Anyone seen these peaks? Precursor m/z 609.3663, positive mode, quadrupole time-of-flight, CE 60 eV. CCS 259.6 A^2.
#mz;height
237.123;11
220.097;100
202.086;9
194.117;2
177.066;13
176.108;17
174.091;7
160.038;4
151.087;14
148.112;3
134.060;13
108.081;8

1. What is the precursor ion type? [2M+H]+
2. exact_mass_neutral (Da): 304.1787
3. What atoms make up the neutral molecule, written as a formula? C17H24N2O3
4. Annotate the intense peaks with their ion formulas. 220.097 C12H14NO3+; 177.066 C9H9N2O2+; 176.108 C11H14NO+; 151.087 C8H11N2O+; 134.060 C8H8NO+
5. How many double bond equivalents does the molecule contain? 7
6. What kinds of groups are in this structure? amide; benzene ring
7. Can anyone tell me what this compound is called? 3-[2-(cyclopentyloxy)butanamido]-4-methylbenzamide
8. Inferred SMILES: CCC(OC1CCCC1)C(=O)Nc1cc(C(N)=O)ccc1C
